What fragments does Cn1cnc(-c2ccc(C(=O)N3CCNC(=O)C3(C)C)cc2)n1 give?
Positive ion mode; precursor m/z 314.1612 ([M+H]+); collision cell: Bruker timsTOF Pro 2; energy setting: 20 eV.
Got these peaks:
229.1088:100 286.1666:61 186.0666:33 314.1618:15 243.1245:3
